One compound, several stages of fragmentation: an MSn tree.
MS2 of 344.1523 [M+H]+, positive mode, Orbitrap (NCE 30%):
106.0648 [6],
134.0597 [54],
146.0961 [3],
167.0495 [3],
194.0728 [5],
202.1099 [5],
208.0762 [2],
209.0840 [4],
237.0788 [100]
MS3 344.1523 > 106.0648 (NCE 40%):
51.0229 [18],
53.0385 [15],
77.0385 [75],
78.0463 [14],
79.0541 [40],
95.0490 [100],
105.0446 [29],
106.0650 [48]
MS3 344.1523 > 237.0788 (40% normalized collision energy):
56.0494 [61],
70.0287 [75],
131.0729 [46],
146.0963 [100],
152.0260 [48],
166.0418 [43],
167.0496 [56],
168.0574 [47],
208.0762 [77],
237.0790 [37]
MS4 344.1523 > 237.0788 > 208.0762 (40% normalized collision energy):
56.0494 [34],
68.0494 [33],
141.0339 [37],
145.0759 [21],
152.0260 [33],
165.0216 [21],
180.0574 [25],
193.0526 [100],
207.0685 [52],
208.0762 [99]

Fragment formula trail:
C19H23ClN3O+ -(C12H15ClN2O)-> C7H8N+
C19H23ClN3O+ -(C7H9N)-> C12H14ClN2O+ -(CHO)-> C11H13ClN2+
- Formula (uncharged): C19H22ClN3O
- Canonical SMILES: Cc1ccc(N2CCN(C(=O)N(C)c3ccccc3)CC2)cc1Cl
